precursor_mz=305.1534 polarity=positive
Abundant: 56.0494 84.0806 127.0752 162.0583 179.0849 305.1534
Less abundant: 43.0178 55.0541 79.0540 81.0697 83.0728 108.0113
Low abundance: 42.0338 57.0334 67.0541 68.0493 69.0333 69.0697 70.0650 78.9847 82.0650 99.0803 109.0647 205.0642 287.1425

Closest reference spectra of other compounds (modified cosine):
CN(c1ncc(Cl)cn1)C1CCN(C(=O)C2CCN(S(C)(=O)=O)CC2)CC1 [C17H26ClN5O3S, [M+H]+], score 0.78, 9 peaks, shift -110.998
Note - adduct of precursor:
[M+H]+
Which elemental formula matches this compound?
C13H24N2O4S
Label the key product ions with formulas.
179.0849 C6H15N2O2S+, 162.0583 C6H12NO2S+, 84.0806 C5H10N+
Proposed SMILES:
CC1CC(C(=O)NC2CCCN(S(C)(=O)=O)C2)CCO1
MS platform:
Orbitrap ID-X, MSn scans merged into one pseudo-MS2
Which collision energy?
merged NCE 20/30/40/60
